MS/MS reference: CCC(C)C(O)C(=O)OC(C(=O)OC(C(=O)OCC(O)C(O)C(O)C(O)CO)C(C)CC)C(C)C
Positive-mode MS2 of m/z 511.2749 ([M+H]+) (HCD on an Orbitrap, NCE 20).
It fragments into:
s (>30%): 87.0804, 159.1380, 215.1282, 361.1859
m (5-30%): 129.0547, 147.0653, 165.0760, 173.1540, 229.1439, 261.1335, 279.1445, 329.1963
